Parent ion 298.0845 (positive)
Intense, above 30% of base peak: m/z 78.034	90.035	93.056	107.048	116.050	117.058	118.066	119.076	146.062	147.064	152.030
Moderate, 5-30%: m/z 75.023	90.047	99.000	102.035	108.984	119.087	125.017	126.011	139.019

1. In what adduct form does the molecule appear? [M+H]+
2. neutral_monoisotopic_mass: 297.0768
3. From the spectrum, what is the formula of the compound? C14H16ClNO4
4. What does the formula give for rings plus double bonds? 7
5. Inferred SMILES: CC(OCC1CC1)C(=O)Nc1ccc(Cl)c(C(=O)O)c1
6. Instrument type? Bruker timsTOF Pro 2
7. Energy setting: 60 eV
8. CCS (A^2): 170.4
